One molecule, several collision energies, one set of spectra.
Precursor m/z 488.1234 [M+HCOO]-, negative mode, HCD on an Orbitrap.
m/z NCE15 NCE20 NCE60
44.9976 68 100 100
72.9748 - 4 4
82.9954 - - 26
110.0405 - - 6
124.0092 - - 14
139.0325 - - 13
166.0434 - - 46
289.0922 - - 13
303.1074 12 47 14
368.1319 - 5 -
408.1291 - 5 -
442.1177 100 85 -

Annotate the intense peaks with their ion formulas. 442.1177 C21H21FN5OS2-; 303.1074 C15H16FN4S-; 289.0922 C14H14FN4S-. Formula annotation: C21H22FN5OS2. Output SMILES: O=C(CSc1cc(N2CCN(c3ccccc3F)CC2)ncn1)NCc1cccs1.
